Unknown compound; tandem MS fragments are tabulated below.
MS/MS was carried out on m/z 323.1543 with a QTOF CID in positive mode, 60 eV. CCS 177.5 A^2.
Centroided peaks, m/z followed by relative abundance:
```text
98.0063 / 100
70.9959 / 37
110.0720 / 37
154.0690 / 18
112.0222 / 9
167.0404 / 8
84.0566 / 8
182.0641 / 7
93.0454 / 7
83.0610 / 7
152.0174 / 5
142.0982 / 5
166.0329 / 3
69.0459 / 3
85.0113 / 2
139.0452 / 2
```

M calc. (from [M+H]+): 323.1543 - 1.0073 = 322.1470 Da
My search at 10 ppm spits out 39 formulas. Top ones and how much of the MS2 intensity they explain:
C12H23FN4O3S -1.4 ppm, 100%
C15H22N4O2S +2.1 ppm, 100%
C13H27N2O3PS -3.0 ppm, 97%
C10H23ClN8S +4.8 ppm, 98%
C17H20F2N2O2 -7.0 ppm, 100%
Tie-break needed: C15H22N4O2S = C17H20F2N2O2 on fragment coverage. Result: C15H22N4O2S (+2.1 ppm, RDBE 7).
Candidate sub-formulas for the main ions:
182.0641 C9H12NOS+, loss of C6H11N3O
154.0690 C8H12NS+, loss of C7H11N3O2
110.0720 C5H8N3+, loss of C10H15NO2S
98.0063 C4H4NS+, loss of C11H19N3O2
84.0566 C3H6N3+, loss of C12H17NO2S
Substructure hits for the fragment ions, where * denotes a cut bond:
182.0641 *C(=O)Cc1csc(C(C)(C)C)n1
154.0690 *Cc1csc(C(C)(C)C)n1
110.0720 *CCn1ccc(N*)n1
98.0063 *Cc1csc(*)n1
Compound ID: 2-(2-tert-butyl-1,3-thiazol-4-yl)-N-[1-(2-methoxyethyl)-1H-pyrazol-3-yl]acetamide; molecular formula C15H22N4O2S; SMILES c1(C(C)(C)C)nc(CC(=O)Nc2ccn(CCOC)n2)cs1
